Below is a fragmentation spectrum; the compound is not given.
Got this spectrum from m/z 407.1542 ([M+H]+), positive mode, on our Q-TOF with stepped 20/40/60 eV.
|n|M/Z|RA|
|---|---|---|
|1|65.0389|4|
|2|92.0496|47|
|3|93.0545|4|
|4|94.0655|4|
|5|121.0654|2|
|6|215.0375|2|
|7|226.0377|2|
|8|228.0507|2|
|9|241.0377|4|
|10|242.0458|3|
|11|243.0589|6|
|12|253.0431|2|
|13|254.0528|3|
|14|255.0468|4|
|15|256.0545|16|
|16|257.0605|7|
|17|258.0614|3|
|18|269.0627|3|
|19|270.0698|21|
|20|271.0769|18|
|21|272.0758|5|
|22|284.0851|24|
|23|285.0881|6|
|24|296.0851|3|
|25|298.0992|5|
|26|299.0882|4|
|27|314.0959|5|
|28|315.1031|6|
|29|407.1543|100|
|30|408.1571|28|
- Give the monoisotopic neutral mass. 406.1463
- Write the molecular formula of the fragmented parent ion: C22H23N4O2S+
- Annotate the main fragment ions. 284.0851 C15H14N3OS+; 270.0698 C14H12N3OS+; 92.0496 C6H6N+
- Determine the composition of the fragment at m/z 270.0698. C14H12N3OS+
- State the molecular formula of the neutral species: C22H22N4O2S
- Substructures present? alcohol, methoxy, benzene ring, pyridine, thiophene, pyrimidine
- Identify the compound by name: 3-{[5-(4-methoxyphenyl)thieno[2,3-d]pyrimidin-4-yl][(pyridin-3-yl)methyl]amino}propan-1-ol
- Give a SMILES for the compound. c1(N(CCCO)Cc2cccnc2)ncnc2scc(-c3ccc(OC)cc3)c12
